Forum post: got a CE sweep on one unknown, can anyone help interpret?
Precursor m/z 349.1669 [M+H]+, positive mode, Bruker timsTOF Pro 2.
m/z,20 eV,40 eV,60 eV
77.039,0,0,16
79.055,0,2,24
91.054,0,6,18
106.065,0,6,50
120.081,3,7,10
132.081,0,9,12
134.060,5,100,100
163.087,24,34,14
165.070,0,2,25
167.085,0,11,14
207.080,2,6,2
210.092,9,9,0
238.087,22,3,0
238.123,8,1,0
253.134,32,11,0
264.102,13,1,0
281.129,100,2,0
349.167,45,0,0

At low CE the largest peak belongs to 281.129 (C17H17N2O2+); by high CE, 134.060 (C8H8NO+) is largest.
Question: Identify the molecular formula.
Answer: C20H20N4O2
Question: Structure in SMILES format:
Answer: NC(=O)c1cccc(CN(C)C(=O)C(c2ccccc2)n2cccn2)c1
